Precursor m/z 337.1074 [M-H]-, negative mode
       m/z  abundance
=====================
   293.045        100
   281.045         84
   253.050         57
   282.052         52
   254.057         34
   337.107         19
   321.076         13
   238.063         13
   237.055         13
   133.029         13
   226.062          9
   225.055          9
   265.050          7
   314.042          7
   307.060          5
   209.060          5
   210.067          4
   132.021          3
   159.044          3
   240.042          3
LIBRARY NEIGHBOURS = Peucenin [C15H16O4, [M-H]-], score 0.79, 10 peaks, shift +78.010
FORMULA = C20H18O5
NEUTRAL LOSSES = C4H8 (butene) to 281.045
CLASS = Phenylpropanoids and polyketides > Isoflavonoids
NP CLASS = Shikimates and Phenylpropanoids > Isoflavonoids > Isoflavones
NAME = Wighteone
SMILES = c1(=O)c(-c2ccc(O)cc2)coc2cc(O)c(CC=C(C)C)c(O)c12
REPORTED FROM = Lupinus albus, Erythrina suberosa and 25 more
INSTRUMENT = Orbitrap ID-X
COLLISION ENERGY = NCE 60%
